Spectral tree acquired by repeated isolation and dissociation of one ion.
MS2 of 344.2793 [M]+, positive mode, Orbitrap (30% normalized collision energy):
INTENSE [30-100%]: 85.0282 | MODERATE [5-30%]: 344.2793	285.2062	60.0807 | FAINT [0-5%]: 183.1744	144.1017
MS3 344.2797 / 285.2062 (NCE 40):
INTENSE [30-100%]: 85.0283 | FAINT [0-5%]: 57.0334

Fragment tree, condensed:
C19H38NO4+, minus C3H9N gives C16H29O4+
Formula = C19H38NO4+
Class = Fatty Acyls / Fatty acid esters
Np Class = Fatty acids > Fatty esters > Fatty acyl carnitines
Smiles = CCCCCCCCCCCC(=O)OC(CC(=O)O)C[N+](C)(C)C
Name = Lauroylcarnitine
